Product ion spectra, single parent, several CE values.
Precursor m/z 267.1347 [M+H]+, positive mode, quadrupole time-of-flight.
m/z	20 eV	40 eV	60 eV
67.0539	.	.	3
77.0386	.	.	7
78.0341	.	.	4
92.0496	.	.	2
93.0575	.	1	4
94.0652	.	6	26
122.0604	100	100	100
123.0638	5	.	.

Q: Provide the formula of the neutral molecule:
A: C13H18N2O4
Q: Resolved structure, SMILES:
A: Cc1ccc(C(=O)N2CCOCC2CC(=O)O)n1C
Q: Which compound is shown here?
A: 2-[4-(1,5-dimethyl-1H-pyrrole-2-carbonyl)morpholin-3-yl]acetic acid
